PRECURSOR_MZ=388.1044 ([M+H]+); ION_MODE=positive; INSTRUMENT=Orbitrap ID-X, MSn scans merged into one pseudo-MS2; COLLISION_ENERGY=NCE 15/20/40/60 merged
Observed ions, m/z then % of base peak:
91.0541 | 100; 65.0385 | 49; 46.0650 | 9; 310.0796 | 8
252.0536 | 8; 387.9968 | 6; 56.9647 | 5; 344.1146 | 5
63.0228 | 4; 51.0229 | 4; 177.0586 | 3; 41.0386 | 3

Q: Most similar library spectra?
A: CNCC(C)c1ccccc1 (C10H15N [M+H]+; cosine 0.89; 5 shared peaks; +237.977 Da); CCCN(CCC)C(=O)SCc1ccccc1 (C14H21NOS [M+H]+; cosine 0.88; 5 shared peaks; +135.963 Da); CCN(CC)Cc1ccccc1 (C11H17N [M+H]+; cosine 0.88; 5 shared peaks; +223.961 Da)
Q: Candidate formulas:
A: C17H20ClF2N3OS (-3.2 ppm), C11H19ClF5N3O4 (-3.4 ppm), C19H18ClN3O4 (-3.8 ppm), C13H15F6N5S (+4.9 ppm); 78 CHNOPSFCl formulas within 5 ppm
Q: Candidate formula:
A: C19H18ClN3O4
Q: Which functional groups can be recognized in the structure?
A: carbamate; benzene ring; pyridine; piperidine; aryl chloride
Q: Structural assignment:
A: n1c(Cl)ccc2c1NC(=O)OC21CCN(C(=O)OCc2ccccc2)CC1
